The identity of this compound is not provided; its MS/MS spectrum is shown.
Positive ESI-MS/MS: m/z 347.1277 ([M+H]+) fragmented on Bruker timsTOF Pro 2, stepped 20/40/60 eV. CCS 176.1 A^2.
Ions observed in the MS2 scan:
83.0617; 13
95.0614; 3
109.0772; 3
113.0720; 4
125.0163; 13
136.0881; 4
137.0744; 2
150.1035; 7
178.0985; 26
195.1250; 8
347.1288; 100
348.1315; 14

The [M+H]+ assignment implies a neutral mass of 347.1277 - 1.0073 = 346.1204 Da.
87 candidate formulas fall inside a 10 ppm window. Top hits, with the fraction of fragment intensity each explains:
C10H19ClN10S +0.2 ppm, 86%
C12H16F2N6O4 +0.9 ppm, 86%
C17H19ClN4O2 +2.2 ppm, 86%
C15H18N6O2S -2.2 ppm, 86%
C16H19N4O3P +2.7 ppm, 86%
Fragment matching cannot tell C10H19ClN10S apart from C17H19ClN4O2; the correct formula is C17H19ClN4O2 (+2.2 ppm, RDBE 10).
Which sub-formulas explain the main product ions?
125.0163 C7H6Cl+, loss of C10H14N4O2; chlorobenzyl
113.0720 C5H9N2O+, loss of C12H11ClN2O
83.0617 C4H7N2+, loss of C13H13ClN2O2
Fragmentation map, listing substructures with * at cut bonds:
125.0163 *Cc1cccc(Cl)c1
113.0720 *NC1CCC(=O)NC1*
83.0617 *c1cncn1C
What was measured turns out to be Cn1cncc1C1NC(=O)CCC1NC(=O)Cc1cccc(Cl)c1, i.e. C17H19ClN4O2.
Stereochemistry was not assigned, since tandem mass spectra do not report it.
